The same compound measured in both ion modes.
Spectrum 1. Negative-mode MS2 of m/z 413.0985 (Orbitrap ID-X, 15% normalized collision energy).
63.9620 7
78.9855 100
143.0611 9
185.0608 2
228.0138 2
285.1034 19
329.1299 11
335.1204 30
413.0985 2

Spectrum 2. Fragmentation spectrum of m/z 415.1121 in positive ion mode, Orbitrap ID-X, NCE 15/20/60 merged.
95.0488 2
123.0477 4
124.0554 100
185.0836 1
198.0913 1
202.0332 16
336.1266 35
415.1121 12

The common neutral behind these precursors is 414.1058 from 413.0985 as [M-H]-; 414.1048 from 415.1121 as [M+H]+.
1. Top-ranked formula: C21H19FN2O4S
2. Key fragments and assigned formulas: from the [M+H]+ precursor, 336.1266 C20H17FN2O2+, 202.0332 C8H9FNO2S+, 124.0554 C7H7FN+
3. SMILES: CS(=O)(=O)N(CC(=O)Nc1ccc(Oc2ccccc2)cc1)c1ccccc1F
